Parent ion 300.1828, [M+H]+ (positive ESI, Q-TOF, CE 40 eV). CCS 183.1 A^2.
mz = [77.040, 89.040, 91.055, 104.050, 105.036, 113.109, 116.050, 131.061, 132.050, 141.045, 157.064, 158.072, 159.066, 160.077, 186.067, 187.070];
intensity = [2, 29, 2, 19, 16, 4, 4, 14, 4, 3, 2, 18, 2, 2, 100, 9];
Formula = C16H21N5O
Smiles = CC1CN(C)CCN1C(=O)c1ccc(Cn2cncn2)cc1
Name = 2,4-dimethyl-1-{4-[(1H-1,2,4-triazol-1-yl)methyl]benzoyl}piperazine
